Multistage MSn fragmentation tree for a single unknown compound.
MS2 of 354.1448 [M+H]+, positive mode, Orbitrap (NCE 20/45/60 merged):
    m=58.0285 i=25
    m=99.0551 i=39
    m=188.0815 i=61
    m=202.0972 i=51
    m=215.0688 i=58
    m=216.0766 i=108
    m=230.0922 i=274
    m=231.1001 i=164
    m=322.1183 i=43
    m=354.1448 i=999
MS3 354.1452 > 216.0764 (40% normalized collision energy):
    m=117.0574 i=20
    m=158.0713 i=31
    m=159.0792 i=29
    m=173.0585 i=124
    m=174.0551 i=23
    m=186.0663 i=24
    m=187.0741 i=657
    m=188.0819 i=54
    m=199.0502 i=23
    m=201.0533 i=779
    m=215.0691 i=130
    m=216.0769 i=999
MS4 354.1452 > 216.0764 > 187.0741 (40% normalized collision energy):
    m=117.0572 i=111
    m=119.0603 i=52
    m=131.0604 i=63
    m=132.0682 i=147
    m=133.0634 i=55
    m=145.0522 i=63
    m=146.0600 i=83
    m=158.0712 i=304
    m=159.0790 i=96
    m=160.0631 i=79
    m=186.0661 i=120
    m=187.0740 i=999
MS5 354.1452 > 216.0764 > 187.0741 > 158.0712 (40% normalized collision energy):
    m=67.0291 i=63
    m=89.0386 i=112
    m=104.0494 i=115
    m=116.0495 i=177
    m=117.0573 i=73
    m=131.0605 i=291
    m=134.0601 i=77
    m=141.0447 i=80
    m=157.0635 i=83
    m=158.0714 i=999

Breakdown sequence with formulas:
C19H20N3O4+ -(C8H10O2)-> C11H10N3O2+ -(CHO)-> C10H9N3O+ -(CHO)-> C9H8N3+
1. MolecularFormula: C19H19N3O4
2. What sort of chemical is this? Organoheterocyclic compounds > Diazines > Pyrimidines and pyrimidine derivatives
3. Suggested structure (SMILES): COc1cccc(Oc2c(C)nc(N)nc2-c2ccc(OC)cc2O)c1
